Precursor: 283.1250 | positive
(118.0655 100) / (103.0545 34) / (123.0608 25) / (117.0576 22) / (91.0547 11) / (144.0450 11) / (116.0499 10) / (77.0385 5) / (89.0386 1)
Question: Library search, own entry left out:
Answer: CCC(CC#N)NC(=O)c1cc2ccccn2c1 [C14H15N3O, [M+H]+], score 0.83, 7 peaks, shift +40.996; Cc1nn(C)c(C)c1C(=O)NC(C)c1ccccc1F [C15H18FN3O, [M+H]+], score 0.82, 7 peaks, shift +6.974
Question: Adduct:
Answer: [M+H]+
Question: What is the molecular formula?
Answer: C17H15FN2O
Question: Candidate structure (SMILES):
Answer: c1c(C(=O)NCCc2ccc(F)cc2)cn2ccccc12
Question: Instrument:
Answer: Bruker timsTOF Pro 2
Question: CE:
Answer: 40 eV
Question: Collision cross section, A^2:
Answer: 166.3
